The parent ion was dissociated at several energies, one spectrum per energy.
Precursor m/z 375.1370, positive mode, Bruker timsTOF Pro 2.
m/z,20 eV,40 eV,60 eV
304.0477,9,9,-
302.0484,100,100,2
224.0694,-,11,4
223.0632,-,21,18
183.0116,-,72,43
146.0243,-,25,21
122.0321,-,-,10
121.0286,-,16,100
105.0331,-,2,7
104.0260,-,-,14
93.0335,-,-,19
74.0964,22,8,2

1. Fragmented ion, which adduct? [M+H]+
2. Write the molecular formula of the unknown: C19H22N2O4S
3. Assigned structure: CC(C)CNC(=O)c1ccccc1NC(=O)c1ccc(S(C)(=O)=O)cc1
